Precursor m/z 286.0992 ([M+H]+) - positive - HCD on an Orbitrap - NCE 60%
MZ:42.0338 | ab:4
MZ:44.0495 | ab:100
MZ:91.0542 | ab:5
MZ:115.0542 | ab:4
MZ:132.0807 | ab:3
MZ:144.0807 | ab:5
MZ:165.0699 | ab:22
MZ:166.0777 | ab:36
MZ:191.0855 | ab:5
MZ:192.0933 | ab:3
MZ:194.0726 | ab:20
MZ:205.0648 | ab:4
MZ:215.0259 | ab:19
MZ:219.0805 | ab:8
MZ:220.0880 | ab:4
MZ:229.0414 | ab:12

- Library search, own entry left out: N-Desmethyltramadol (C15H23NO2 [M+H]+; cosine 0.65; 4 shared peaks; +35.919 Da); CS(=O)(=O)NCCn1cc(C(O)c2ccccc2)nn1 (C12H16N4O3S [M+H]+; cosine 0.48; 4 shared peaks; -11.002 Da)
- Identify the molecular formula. C17H16ClNO
- Product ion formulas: 215.0259 C13H8ClO+; 194.0726 C11H13ClN+; 166.0777 C13H10+; 165.0699 C13H9+; 44.0495 C2H6N+
- From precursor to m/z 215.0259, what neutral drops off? C4H9N
- So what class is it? Dibenzoxepines
- In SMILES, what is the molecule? CN1CC2c3ccccc3Oc3ccc(Cl)cc3C2C1
- What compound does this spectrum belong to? Asenapine
